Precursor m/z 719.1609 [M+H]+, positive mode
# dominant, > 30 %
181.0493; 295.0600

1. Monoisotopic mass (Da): 718.1534
2. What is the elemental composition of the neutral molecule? C36H30O16
3. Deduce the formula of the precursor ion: C36H31O16+
4. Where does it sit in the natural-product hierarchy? Shikimates and Phenylpropanoids / Lignans
5. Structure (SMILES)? O=C(OC(Cc1ccc(O)c(O)c1)C(=O)O)C1=Cc2cc(O)c(O)cc2C(c2ccc(O)c(O)c2)C1C(=O)OC(Cc1ccc(O)c(O)c1)C(=O)O
6. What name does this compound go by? Rabdosiin
7. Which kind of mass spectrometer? Orbitrap ID-X
8. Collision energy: NCE 15
